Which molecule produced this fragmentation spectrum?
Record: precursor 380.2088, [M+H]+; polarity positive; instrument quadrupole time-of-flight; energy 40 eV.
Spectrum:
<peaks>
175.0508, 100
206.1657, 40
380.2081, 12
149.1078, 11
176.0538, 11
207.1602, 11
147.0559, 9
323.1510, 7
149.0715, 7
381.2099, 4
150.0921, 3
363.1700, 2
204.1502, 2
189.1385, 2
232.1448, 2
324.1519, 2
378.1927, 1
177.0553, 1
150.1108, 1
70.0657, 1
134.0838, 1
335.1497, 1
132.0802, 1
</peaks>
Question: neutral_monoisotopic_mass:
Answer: 379.2008
Question: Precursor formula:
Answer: C21H26N5O2+
Question: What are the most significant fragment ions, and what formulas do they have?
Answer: 323.1510 C18H19N4O2+, 206.1657 C12H20N3+, 175.0508 C9H7N2O2+, 149.1078 C9H13N2+, 147.0559 C8H7N2O+
Question: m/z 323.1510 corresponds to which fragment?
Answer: C18H19N4O2+
Question: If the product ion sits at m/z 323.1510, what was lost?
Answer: C3H7N
Question: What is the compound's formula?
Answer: C21H25N5O2
Question: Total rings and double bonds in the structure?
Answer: 12
Question: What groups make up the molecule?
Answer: amide, tertiary amine, aniline nitrogen, benzene ring, piperazine, imidazole
Question: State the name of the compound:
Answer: 1-methyl-N-[3-methyl-5-(4-methylpiperazin-1-yl)phenyl]-2-oxo-2,3-dihydro-1H-1,3-benzodiazole-5-carboxamide
Question: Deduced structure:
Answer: Cc1cc(NC(=O)c2ccc3c(c2)[nH]c(=O)n3C)cc(N2CCN(C)CC2)c1
